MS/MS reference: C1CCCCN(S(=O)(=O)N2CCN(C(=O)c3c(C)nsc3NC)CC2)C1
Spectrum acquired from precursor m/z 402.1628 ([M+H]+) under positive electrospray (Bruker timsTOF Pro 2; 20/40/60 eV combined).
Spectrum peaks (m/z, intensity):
Big peaks (above 30% of base peak): 155.0281 [C6H7N2OS+] / 402.1639 [C16H28N5O3S2+]. Mid-size peaks (5-30%): 86.0060 [C3H4NS+] / 100.1123 [C6H14N+] / 114.0012 [C4H4NOS+] / 128.0170 [C5H6NOS+] / 149.0386 / 157.0243 / 248.1435 [C10H22N3O2S+]. Small peaks (below 5%): 74.0059 [C2H4NS+] / 82.0287 [C4H4NO+] / 84.9742 / 85.0760 [C4H9N2+].
